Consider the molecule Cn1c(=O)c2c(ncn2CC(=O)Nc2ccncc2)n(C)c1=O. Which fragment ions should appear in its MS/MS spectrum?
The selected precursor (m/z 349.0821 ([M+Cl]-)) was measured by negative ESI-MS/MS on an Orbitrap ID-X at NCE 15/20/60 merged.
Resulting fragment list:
136.0516:20 164.0341:6 179.0576:95[C7H7N4O2-] 313.1054:100[C14H13N6O3-]
